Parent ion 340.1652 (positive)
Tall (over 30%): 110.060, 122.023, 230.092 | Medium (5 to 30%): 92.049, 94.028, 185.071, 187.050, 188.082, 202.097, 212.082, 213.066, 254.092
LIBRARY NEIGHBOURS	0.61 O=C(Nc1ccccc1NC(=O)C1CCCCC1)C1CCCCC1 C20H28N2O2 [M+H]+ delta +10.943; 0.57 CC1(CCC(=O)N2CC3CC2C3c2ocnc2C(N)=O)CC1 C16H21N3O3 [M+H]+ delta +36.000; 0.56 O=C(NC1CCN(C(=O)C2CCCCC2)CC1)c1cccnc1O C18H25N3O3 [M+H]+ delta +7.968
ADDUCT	[M+H]+
NEUTRAL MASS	339.1583
FORMULA	C19H21N3O3
PRECURSOR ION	C19H22N3O3+
RDBE	11
SMILES	CC(=O)Nc1cccc(NC(=O)c2ccnc(OC3CCCC3)c2)c1
INSTRUMENT	Orbitrap ID-X
COLLISION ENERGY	60% (normalized)
